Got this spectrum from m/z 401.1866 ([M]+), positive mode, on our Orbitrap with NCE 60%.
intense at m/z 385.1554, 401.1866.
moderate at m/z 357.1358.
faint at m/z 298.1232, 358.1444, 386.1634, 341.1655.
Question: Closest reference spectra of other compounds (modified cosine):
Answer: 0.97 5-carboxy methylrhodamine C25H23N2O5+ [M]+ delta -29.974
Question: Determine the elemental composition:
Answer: C25H25N2O3+
Question: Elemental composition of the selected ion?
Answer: C25H25N2O3+
Question: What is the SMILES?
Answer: [N+](C)(C)=c1ccc2c(-c3ccccc3C(=O)OC)c3ccc(N(C)C)cc3oc-2c1
Question: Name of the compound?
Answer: TMRM
